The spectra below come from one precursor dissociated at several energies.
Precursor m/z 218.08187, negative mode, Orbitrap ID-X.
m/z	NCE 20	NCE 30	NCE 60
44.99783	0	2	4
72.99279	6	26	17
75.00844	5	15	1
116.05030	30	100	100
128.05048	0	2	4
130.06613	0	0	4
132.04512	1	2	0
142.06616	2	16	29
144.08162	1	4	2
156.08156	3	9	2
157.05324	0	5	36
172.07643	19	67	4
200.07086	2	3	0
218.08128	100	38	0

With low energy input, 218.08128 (C12H12NO3-) is the prominent product ion; with high energy input, 116.05030 (C8H6N-) is.
- Adduct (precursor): [M-H]-
- Note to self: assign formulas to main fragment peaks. 172.07643 C11H10NO-; 157.05324 C10H7NO-; 142.06616 C10H8N-; 116.05030 C8H6N-; 75.00844 C2H3O3-; 72.99279 C2HO3-
- Elemental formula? C12H13NO3
- SMILES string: CC(c1c[nH]c2ccccc12)C(O)C(=O)O
